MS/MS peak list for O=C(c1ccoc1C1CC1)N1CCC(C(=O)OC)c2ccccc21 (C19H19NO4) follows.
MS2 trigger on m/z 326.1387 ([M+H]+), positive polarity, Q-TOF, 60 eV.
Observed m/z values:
abundant: 77.040 79.055 107.050. low abundance: 135.045.
